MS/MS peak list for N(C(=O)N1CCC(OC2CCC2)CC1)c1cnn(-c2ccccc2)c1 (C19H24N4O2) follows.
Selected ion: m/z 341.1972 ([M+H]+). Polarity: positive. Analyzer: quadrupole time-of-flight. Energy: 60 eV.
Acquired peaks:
77.038 32
84.081 17
89.039 5
102.034 19
104.050 34
116.050 45
130.029 5
131.061 100
132.045 11
140.050 6
141.045 11
143.061 58
158.070 25
159.056 14
168.056 30
186.067 58
CCS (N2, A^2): 196.1
